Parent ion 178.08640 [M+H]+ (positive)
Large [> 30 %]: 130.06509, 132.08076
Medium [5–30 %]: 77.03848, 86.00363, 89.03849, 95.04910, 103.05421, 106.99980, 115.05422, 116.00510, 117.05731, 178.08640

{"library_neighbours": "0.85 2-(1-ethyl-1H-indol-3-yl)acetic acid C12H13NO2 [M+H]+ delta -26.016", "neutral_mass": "177.0790", "formula": "C10H11NO2", "diagnostic_ions": "77.03848 = phenyl", "smiles": "O=C(O)C1CNCc2ccccc21", "name": "1,2,3,4-tetrahydroisoquinoline-4-carboxylic acid", "instrument": "Orbitrap ID-X, MSn scans merged into one pseudo-MS2", "collision_energy": "stepped or merged NCE 20/30/40/60"}
